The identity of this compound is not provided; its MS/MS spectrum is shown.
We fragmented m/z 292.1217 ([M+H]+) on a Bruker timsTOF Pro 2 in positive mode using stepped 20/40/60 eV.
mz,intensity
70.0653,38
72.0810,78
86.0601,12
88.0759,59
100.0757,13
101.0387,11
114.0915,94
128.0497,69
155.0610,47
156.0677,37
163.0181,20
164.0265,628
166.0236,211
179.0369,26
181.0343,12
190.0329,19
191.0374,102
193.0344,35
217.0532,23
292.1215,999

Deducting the [M+H]+ adduct from the precursor gives 292.1217 - 1.0073 = 291.1144 Da.
Taking C15H18ClN3O from the 30 candidates at 10 ppm (+2.0 ppm error, RDBE 8).
Sub-formulas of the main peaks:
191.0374 C10H8ClN2+, loss of C5H11NO
164.0265 C9H7ClN+, loss of C6H12N2O
156.0677 C10H8N2+, loss of C5H11ClNO
155.0610 C10H7N2+, loss of C5H12ClNO
128.0497 C9H6N+, loss of C6H13ClN2O
114.0915 C6H12NO+, loss of C9H7ClN2
88.0759 C4H10NO+, loss of C11H9ClN2
72.0810 C4H10N+, loss of C11H9ClN2O
70.0653 C4H8N+, loss of C11H11ClN2O
Interpreted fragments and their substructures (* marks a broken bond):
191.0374 *CNc1ccnc2c(Cl)cccc12
164.0265 *c1ccnc2c(Cl)cccc12
156.0677 *CNc1ccnc2c(*)cccc12
155.0610 *CNc1ccnc2c(*)cccc12
With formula C15H18ClN3O, the structure that explains the spectrum is CN1CCOC(CNc2ccnc3c(Cl)cccc23)C1.
